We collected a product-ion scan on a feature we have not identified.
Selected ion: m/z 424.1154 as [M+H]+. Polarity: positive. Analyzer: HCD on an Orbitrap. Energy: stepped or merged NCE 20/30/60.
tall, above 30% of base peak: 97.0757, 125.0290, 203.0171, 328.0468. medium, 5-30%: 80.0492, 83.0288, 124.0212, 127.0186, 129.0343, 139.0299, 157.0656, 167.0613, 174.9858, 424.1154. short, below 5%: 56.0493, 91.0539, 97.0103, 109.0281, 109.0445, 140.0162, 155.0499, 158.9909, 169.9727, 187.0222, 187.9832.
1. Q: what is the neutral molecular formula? C19H22FN3O3S2
2. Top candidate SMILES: CCOc1ccc(S(=O)(=O)NCC(c2ccsc2)n2nc(C)cc2C)cc1F
